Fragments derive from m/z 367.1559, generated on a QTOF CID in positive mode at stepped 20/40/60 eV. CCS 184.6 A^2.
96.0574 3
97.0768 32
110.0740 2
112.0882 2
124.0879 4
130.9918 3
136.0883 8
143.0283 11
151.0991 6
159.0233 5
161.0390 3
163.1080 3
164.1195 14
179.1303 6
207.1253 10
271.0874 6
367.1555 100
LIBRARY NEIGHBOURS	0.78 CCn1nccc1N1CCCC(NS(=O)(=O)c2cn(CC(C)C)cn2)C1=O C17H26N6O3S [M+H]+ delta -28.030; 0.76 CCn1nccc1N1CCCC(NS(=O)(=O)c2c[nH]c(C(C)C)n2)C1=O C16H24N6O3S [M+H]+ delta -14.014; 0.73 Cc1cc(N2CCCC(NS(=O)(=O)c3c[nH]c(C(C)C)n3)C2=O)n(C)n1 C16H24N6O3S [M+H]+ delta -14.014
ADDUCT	[M+H]+
NEUTRAL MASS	366.1474
FORMULA	C15H22N6O3S
SMILES	c1ncc(S(=O)(=O)NC2CCCN(c3ccnn3CC)C2=O)n1CC
